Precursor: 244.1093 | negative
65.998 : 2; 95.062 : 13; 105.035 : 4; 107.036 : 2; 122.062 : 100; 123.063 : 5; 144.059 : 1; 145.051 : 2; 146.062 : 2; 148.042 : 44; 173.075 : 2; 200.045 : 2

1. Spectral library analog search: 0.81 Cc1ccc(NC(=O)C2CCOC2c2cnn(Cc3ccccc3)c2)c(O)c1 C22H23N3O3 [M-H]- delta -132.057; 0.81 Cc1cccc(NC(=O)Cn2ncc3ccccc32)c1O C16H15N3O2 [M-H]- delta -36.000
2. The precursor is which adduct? [M-H]-
3. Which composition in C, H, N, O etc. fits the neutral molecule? C13H15N3O2
4. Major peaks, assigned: 148.042 C8H6NO2-; 122.062 C7H8NO-; 105.035 C7H5O-; 95.062 C5H7N2-
5. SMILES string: CCn1cc(C(=O)Nc2ccc(C)c(O)c2)cn1
6. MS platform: Bruker timsTOF Pro 2
7. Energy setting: 40 eV
8. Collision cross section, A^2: 156.5
